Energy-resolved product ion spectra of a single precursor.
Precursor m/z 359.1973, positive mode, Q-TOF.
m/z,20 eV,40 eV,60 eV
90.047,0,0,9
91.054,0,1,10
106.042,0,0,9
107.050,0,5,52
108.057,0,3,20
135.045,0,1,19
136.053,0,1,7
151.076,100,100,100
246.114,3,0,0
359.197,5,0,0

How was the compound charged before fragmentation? [M+H]+. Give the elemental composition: C20H26N2O4. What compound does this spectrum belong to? 3-{[(2S,4R)-1-[(3,4-dimethoxyphenyl)methyl]-4-methoxypyrrolidin-2-yl]methoxy}pyridine. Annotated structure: COc1ccc(CN2CC(OC)CC2COc2cccnc2)cc1OC.
